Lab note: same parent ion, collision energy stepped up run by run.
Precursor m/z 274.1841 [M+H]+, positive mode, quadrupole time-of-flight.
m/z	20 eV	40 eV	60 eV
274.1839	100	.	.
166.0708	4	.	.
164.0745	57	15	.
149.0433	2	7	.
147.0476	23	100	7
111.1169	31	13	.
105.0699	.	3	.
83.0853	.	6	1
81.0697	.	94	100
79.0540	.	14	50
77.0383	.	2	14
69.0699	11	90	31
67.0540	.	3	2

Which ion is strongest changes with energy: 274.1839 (C14H28NO2S+) at the low end, 81.0697 (C6H9+) at the high end.
Question: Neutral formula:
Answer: C14H27NO2S
Question: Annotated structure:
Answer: CCC1CCCCC1NCC1CCS(=O)(=O)CC1
